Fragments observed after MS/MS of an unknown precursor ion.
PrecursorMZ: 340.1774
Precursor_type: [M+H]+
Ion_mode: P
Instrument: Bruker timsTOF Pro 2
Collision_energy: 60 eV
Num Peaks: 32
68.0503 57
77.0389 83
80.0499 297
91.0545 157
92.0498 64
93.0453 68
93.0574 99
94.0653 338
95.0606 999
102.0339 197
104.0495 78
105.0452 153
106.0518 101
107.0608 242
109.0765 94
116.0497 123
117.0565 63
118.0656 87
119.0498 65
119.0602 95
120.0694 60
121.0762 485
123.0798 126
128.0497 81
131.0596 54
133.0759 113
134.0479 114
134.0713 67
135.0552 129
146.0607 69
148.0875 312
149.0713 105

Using [M+H]+, the arithmetic 340.1774 - 1.0073 gives 339.1701 Da for M.
33 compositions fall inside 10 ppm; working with C18H21N5O2 (+1.8 ppm; RDBE 11).
Sub-formulas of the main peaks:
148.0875 C8H10N3+, loss of C10H12N2O2
121.0762 C7H9N2+, loss of C11H13N3O2
95.0606 C5H7N2+, loss of C13H15N3O2
94.0653 C6H8N+, loss of C12H14N4O2
80.0499 C5H6N+, loss of C13H16N4O2
Putative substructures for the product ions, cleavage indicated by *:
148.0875 *C1CN(*)CC1c1cnn(C)c1
95.0606 *C(*)c1cnn(C)c1
Structure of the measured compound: (3R,4S)-1-[2-(4-cyanophenoxy)ethyl]-4-(1-methyl-1H-pyrazol-4-yl)pyrrolidine-3-carboxamide, C18H21N5O2, Cn1cc(C2CN(CCOc3ccc(C#N)cc3)CC2C(N)=O)cn1.
